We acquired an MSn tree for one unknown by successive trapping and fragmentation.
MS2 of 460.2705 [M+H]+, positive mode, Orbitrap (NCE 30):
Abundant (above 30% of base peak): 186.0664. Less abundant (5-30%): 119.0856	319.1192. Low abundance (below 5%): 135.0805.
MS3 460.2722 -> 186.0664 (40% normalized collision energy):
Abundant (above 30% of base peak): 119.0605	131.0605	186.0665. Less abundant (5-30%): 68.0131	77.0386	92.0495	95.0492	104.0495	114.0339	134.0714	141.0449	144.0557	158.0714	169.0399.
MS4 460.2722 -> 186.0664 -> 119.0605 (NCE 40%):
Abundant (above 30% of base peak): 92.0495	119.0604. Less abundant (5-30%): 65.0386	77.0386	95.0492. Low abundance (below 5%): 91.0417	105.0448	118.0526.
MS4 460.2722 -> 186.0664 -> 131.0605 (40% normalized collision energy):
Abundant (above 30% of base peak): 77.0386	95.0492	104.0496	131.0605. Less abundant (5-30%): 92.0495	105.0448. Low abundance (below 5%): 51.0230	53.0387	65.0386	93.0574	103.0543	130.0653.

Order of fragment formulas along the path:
C27H34N5O2+ -(C17H26N2O)-> C10H8N3O+ -(C3HNO)-> C7H7N2+
C27H34N5O2+ -(C17H26N2O)-> C10H8N3O+ -(C2HNO)-> C8H7N2+
FORMULA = C27H33N5O2
CLASS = Azoles / Pyrazoles
SMILES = Nc1c(C(=O)NCc2ccc(C(=O)NCCCC3CCCCC3)cc2)cnn1-c1ccccc1
